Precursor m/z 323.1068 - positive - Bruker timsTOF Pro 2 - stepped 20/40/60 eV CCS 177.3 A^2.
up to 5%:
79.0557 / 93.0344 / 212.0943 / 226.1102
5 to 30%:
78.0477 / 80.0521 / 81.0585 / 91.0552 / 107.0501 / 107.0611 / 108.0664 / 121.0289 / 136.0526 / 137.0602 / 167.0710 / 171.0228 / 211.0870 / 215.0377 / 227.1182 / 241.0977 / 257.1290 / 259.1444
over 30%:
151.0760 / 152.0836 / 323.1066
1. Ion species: [M+H]+
2. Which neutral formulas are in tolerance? C15H18N2O4S (+2.5 ppm), C10H16ClF5N4 (+3.6 ppm), C15H15FN2O5 (+9.4 ppm), C12H19F5O2S (-9.5 ppm), C8H10F4N10 (-9.6 ppm); 70 CHNOPSFCl formulas within 10 ppm
3. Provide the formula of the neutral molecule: C15H18N2O4S
4. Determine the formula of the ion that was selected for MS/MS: C15H19N2O4S+
5. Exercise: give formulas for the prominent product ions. 215.0377 C9H11O4S+; 152.0836 C9H12O2+; 151.0760 C9H11O2+; 137.0602 C8H9O2+; 136.0526 C8H8O2+; 107.0611 C6H7N2+; 107.0501 C7H7O+; 91.0552 C7H7+
6. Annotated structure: COc1cc(C)c(S(=O)(=O)Nc2ccc(C)cn2)cc1OC
